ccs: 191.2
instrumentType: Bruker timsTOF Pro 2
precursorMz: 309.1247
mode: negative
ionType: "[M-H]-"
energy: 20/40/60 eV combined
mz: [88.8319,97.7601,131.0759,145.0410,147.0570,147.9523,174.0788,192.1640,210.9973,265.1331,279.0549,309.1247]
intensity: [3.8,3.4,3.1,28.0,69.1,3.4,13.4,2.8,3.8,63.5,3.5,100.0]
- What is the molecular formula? C18H18N2O3
- Structure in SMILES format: O=C(O)c1cccc(CN2CCN3CCOc4cccc2c43)c1
